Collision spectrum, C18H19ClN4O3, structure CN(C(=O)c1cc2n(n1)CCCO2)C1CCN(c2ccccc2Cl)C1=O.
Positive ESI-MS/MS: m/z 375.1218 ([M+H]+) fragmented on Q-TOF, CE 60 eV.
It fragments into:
m/z int
93.0452 41
95.0246 74
123.0196 28
123.0560 20
140.0267 81
151.0508 999
CCS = 185.6
